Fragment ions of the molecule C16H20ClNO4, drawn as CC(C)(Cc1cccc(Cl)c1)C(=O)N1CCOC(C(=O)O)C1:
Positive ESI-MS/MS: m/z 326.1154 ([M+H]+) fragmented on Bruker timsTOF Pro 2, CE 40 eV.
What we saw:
-----
(86.061,2) (C4H8NO+)
(125.016,100) (C7H6Cl+)
(139.032,6)
(167.063,8) (C10H12Cl+)
-----
